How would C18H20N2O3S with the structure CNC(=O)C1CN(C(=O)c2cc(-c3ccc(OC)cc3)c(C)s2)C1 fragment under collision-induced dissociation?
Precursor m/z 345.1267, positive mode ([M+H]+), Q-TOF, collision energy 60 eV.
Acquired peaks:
 ProductMz      Abund
=====================
   103.055      0.200
   115.054      0.127
   116.063      0.112
   127.054      0.075
   128.063      0.113
   131.050      0.352
   144.057      0.198
   146.073      0.913
   158.072      0.040
   159.026      0.038
   159.081      1.000
   160.034      0.147
   171.027      0.165
   172.033      0.132
   173.006      0.066
   187.022      0.148
   188.029      0.361
   203.053      0.053
   216.025      0.080
   231.047      0.157
Collision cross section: 264.7
